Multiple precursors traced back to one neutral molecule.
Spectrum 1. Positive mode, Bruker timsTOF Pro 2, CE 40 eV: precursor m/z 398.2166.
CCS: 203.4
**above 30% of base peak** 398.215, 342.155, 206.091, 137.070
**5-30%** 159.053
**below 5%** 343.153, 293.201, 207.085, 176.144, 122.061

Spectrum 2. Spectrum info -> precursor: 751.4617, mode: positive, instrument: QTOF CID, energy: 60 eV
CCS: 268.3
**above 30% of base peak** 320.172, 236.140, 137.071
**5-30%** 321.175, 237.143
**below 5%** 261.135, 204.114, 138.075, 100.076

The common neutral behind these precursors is 375.2274 from 398.2166 as [M+Na]+; 375.2272 from 751.4617 as [2M+H]+.
- Which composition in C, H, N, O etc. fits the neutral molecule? C19H29N5O3
- Main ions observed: from the [M+Na]+ precursor, 342.155 C15H21N5NaO3+; 206.091 C8H13N3NaO2+; 159.053 C7H8N2NaO+; 137.070 C7H9N2O+
- Propose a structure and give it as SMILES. COC1CC(c2nnc(C)o2)N(C(=O)c2cc(C(C)C)n(C(C)(C)C)n2)C1
